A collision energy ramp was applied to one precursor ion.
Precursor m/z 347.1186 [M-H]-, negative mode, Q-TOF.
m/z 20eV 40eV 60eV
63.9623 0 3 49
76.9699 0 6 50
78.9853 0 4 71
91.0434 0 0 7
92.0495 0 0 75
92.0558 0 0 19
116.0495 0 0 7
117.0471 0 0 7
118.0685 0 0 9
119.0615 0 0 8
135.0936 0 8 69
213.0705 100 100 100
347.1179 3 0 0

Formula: C16H20N4O3S
Smiles: CC(NC(=O)NCc1cccnc1)c1ccccc1NS(C)(=O)=O
